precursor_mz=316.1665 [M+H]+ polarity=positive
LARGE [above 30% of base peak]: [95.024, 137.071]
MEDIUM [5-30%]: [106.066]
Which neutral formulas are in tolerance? C14H28ClF2NS (-2.2 ppm), C17H21N3O3 (+3.0 ppm), C12H27F2N3S2 (-7.1 ppm); 34 CHNOPSFCl formulas within 10 ppm. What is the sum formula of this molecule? C17H21N3O3. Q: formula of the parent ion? C17H22N3O3+. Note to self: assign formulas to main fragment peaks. 137.071 C7H9N2O+; 106.066 C7H8N+; 95.024 C4H3N2O+. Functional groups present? carboxylic acid, amide, benzene ring, pyrazole. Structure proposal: c1cc(CC(C)C(=O)O)ccc1NC(=O)c1ccn(C(C)C)n1. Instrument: Bruker timsTOF Pro 2. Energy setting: 40 eV. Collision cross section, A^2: 183.4.
